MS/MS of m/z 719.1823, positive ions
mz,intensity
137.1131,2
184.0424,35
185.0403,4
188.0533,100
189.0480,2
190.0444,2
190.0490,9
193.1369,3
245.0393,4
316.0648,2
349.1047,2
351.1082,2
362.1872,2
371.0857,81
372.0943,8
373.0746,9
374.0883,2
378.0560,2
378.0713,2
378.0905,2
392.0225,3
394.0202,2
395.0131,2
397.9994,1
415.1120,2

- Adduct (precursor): [2M+Na]+
- Determine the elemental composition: C17H20N2O2S2
- Composition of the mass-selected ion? C34H40N4NaO4S4+
- Fragment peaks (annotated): 371.0857 C17H20N2NaO2S2+; 188.0533 C11H10NS+
- Annotated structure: Cc1nc(-c2ccccc2)sc1CS(=O)(=O)CCC(C)(C)C#N
- MS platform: Bruker timsTOF Pro 2
- Energy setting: 40 eV
- CCS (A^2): 254.8
